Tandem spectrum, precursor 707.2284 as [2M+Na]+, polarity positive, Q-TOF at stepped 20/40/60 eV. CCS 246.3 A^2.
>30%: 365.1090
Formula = C16H17F3N2O3
